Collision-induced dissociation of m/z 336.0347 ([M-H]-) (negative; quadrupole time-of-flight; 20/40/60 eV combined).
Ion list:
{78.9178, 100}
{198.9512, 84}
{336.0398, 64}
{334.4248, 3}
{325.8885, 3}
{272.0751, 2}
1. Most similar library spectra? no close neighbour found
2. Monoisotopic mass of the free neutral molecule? 337.0426
3. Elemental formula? C14H16BrN3O2
4. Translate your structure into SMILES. Cc1noc(C)c1C(C)(C)NC(=O)c1ccncc1Br
